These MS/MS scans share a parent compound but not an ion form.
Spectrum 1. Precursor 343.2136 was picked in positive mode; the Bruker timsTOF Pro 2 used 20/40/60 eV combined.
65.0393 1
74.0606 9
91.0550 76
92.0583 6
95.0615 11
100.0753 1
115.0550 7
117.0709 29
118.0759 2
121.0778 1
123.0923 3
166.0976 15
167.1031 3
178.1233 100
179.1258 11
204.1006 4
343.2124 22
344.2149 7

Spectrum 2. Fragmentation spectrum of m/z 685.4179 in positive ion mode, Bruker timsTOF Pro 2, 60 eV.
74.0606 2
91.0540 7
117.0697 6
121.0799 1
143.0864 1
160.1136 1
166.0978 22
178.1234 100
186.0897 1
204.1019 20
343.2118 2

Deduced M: 342.2063 from 343.2136 as [M+H]+, 342.2053 from 685.4179 as [2M+H]+.
So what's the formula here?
C19H26N4O2
Note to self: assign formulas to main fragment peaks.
from the [2M+H]+ precursor, 204.1019 C12H14NO2+; 178.1234 C11H16NO+; 166.0978 C8H12N3O+; 117.0697 C9H9+; 91.0540 C7H7+
Deduced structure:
N(CCCc1cn[nH]c1C)C(=O)N1CCOC(Cc2ccccc2)C1
